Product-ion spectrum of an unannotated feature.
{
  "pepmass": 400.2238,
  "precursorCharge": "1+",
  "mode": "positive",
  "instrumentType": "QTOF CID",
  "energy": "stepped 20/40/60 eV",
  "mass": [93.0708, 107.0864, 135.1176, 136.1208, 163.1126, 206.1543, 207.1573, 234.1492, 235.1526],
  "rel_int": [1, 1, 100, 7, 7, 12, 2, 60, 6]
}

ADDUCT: [M+H]+
FORMULA: C22H29N3O4
SMILES: CC(NC(=O)C12CC3CC(CC(C3)C1)C2)C(=O)Nc1cccc(OCC(N)=O)c1
